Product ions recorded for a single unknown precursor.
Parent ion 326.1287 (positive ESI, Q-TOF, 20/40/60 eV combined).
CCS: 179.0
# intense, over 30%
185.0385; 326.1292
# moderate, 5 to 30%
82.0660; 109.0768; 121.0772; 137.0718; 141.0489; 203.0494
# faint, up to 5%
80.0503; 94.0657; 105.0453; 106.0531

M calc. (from [M+H]+): 326.1287 - 1.0073 = 325.1214 Da
formula_candidates=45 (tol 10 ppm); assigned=C13H19N5O3S; error=+1.7 ppm; rdbe=7
Interpreting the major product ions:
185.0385 C7H9N2O2S+, loss of C6H11N3O
141.0489 C6H9N2S+, loss of C7H11N3O3
121.0772 C7H9N2+, loss of C6H11N3O3S
109.0768 C6H9N2+, loss of C7H11N3O3S
Confirmed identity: N-(5-tert-butyl-1,2,4-oxadiazol-3-yl)-5H,6H,7H,8H-imidazo[1,2-a]pyridine-2-sulfonamide, C13H19N5O3S, CC(C)(C)c1nc(NS(=O)(=O)c2cn3c(n2)CCCC3)no1
